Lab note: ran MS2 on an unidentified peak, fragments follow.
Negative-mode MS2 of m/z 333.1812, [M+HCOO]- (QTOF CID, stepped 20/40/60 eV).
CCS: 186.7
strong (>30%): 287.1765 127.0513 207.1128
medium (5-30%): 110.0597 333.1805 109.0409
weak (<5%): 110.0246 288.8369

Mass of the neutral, [M+HCOO]- basis: 333.1812 - 44.9982 = 288.1830 Da
Of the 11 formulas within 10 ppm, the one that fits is C17H24N2O2 (-2.7 ppm, RDBE 7).
Fragment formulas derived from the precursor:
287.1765 C17H23N2O2-, loss of formic acid from the adduct (CH2O2)
207.1128 C11H15N2O2-, loss of C7H10O2
127.0513 C5H7N2O2-, loss of C13H18O2
110.0597 C6H8NO-, loss of C12H17NO3
109.0409 C5H5N2O-, loss of C13H20O3
Formula C17H24N2O2 - structure O=C(NC1CC=CCC1)C1CC1C(=O)NC1CC=CCC1.
